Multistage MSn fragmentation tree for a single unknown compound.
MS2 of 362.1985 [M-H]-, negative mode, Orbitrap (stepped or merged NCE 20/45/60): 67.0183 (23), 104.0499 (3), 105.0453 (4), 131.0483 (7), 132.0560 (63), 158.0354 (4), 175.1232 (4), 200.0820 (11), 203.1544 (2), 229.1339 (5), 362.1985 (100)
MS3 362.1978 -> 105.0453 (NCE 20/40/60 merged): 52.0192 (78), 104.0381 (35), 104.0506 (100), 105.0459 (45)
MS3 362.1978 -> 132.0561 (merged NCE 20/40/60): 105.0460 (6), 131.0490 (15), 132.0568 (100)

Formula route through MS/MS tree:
C21H24N5O- -(C15H19N3O)-> C6H5N2-
C21H24N5O- -(C14H18N2O)-> C7H6N3-
Anyone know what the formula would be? C21H25N5O. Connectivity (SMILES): O=C(Nc1ccc2[nH]ncc2c1)C1CCn2c(cnc2C2CCCCC2)C1.
